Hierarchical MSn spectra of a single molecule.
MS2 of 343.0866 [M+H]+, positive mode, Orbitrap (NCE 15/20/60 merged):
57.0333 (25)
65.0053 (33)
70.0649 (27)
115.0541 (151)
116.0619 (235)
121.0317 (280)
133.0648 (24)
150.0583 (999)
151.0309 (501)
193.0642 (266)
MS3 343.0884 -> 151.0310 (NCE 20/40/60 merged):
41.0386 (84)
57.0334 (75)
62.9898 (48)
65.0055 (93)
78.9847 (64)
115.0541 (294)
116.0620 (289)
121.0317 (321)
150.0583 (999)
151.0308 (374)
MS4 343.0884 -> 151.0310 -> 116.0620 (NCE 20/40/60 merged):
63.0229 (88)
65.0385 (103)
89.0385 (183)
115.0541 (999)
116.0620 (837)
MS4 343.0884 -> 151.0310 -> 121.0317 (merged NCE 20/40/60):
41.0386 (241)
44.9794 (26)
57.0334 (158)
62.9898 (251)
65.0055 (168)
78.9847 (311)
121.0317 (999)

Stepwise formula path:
C15H20ClN2O3S+ -(C6H12N2O3S)-> C9H8Cl+ -(Cl)-> C9H8+
Formula: C15H19ClN2O3S
Smiles: C1CC(NC(=O)N2CCCS(=O)(=O)CC2)c2cccc(Cl)c21
